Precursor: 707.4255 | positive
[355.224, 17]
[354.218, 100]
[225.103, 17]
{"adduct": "[2M+H]+", "neutral_mass": "353.2103", "formula": "C21H27N3O2", "groups": "methoxy, urea, benzene ring, pyridine, piperidine", "smiles": "COC1CCN(C(=O)NC(C)c2ccc(-c3ccncc3)cc2)C(C)C1", "instrument": "Bruker timsTOF Pro 2", "collision_energy": "40 eV", "ccs": "285.9"}
